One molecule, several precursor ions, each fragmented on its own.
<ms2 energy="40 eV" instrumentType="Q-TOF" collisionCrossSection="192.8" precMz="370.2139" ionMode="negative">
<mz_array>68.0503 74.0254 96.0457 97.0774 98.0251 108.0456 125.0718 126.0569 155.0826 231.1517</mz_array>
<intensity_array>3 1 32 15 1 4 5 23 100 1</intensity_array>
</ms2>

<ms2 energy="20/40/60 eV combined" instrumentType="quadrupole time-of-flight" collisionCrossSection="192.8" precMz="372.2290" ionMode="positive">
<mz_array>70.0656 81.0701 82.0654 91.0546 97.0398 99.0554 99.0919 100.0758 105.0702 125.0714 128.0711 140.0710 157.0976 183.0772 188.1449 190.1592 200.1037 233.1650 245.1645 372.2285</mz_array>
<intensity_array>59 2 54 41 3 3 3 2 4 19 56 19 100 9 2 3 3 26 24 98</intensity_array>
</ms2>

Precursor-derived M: 371.2212 from 370.2139 as [M-H]-; 371.2217 from 372.2290 as [M+H]+.
formula	C21H29N3O3
fragments	from the [M-H]- precursor, 155.0826 C7H11N2O2-, 126.0569 C6H8NO2-, 125.0718 C6H9N2O-, 97.0774 C5H9N2-, 96.0457 C5H6NO-
smiles	C1CCCC1(CNC(=O)N1CCC2(CC1)NC(=O)CO2)Cc1ccccc1
